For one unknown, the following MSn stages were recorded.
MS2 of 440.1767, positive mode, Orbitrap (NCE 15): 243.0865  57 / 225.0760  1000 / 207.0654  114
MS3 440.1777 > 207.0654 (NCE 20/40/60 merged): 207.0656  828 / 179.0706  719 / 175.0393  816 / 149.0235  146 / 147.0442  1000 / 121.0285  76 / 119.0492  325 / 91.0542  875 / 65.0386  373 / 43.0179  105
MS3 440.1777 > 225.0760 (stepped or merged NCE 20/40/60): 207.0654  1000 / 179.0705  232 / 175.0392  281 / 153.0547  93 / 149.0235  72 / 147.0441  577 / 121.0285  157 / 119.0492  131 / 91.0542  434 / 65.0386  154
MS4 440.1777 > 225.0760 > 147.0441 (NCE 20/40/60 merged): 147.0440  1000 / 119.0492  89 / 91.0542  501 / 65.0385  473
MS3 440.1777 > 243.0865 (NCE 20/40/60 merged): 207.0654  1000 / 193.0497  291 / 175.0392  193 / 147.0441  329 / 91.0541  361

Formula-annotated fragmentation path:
C17H30NO12+ -(C6H19NO8)-> C11H11O4+
C17H30NO12+ -(C6H17NO7)-> C11H13O5+ -(C2H6O3)-> C9H7O2+
C17H30NO12+ -(C6H15NO6)-> C11H15O6+
Ionized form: [M+NH4]+. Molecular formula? C17H26O12. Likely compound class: Terpene glycosides. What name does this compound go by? Lamiide. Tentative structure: COC(=O)C1=COC(OC2OC(CO)C(O)C(O)C2O)C2C1(O)CC(O)C2(C)O.
